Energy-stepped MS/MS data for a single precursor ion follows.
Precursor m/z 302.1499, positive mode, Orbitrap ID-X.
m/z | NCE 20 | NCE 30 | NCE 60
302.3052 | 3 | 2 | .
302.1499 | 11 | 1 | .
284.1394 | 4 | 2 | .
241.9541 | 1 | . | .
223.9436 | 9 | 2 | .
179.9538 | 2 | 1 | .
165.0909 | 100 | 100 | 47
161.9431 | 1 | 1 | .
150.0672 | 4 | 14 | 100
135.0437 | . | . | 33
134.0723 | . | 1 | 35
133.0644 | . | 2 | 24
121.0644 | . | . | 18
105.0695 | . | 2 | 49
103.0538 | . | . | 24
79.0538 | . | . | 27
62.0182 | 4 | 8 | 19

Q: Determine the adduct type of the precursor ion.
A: [M+H]+
Q: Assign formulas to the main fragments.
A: 165.0909 C10H13O2+, 135.0437 C8H7O2+, 133.0644 C9H9O+, 121.0644 C8H9O+, 105.0695 C8H9+, 103.0538 C8H7+, 79.0538 C6H7+
Q: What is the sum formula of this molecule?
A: C16H19N3O3
Q: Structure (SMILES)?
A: COc1ccc(CCNC(=O)c2cncc(C)n2)cc1OC
